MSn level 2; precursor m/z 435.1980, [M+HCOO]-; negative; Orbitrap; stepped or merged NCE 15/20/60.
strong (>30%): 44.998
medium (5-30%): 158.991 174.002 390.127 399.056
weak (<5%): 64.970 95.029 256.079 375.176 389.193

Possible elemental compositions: C13H26F4N6O3 (-1.2 ppm), C11H31N6O7P (+1.6 ppm), C16H28F2N6OS (-3.9 ppm), C18H26N6O4 (-4.5 ppm), C26H30OS (-5.0 ppm); 40 CHNOPSFCl formulas within 5 ppm
What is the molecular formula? C18H26N6O4
What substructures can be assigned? amide; methoxy; carbamate; piperidine
Annotation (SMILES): COc1ccc2nnc(CNC(=O)C3CCCN(C(=O)OC(C)(C)C)C3)n2n1
